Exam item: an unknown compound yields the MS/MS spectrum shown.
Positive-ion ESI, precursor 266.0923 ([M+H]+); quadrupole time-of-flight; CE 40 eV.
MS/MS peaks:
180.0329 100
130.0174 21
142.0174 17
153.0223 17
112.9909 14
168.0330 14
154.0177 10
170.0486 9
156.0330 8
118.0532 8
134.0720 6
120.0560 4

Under [M+H]+, neutral M equals 266.0923 - 1.0073 = 265.0850 Da.
Mass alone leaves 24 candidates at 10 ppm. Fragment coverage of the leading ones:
C15H11N3O2 -0.4 ppm, 94%
C7H15N5O4S +2.1 ppm, 92%
C10H12ClN7 +2.8 ppm, 100%
C8H8FN9O +5.4 ppm, 94%
C8H16FN5S2 +7.2 ppm, 76%
Evidence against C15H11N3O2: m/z 112.9909 is matched only by C4H2ClN2+ from C10H12ClN7.
Going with C10H12ClN7 here - most fragments fit it, +2.8 ppm off, RDBE 8.
Proposed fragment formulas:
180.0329 C8H7ClN3+, loss of C2H6N4
168.0330 C7H7ClN3+, loss of C3H6N4
154.0177 C6H5ClN3+, loss of C4H8N4
153.0223 C7H6ClN2+, loss of C3H7N5
142.0174 C5H5ClN3+, loss of C5H8N4
130.0174 C4H5ClN3+, loss of C6H8N4
112.9909 C4H2ClN2+, loss of C6H11N5
With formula C10H12ClN7, the structure that explains the spectrum is n1nccn1C1CN(c2ncc(Cl)cn2)CC1N.
Note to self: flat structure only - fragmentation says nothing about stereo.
